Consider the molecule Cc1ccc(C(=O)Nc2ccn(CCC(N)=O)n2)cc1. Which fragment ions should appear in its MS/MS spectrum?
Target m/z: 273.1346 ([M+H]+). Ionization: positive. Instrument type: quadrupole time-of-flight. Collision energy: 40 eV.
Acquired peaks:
91.054 31
110.035 9
119.050 100
184.088 37
202.098 17
CCS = 165.5
